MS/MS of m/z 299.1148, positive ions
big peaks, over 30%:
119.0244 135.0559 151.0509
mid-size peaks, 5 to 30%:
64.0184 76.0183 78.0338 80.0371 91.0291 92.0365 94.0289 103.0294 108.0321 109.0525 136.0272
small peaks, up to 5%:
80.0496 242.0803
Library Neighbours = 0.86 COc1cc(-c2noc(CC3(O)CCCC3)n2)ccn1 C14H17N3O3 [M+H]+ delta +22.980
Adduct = [M+H]+
Neutral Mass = 298.1066
Formula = C15H14N4O3
Precursor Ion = C15H15N4O3+
Fragments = 94.0289 C5H4NO+; 78.0338 C5H4N+; 76.0183 C5H2N+
Smiles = CCOc1cccnc1-c1nc(-c2ccnc(OC)c2)no1
Instrument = Bruker timsTOF Pro 2
Collision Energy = 60 eV
Ccs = 171.7
